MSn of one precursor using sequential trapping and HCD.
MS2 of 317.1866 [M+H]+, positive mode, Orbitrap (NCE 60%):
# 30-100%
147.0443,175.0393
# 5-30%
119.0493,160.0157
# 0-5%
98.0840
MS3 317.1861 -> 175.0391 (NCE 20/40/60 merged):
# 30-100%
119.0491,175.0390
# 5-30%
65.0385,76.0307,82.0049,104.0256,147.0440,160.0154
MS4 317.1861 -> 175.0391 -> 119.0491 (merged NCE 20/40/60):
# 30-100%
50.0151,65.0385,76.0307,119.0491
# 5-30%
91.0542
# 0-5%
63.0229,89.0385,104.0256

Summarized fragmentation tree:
C18H25N2O3+ -(C8H18N2)-> C10H7O3+ -(C2O2)-> C8H7O+
Q: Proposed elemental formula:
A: C18H24N2O3
Q: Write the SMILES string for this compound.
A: COc1ccc2occ(C(=O)N3CCN(C)CC3C(C)C)c2c1
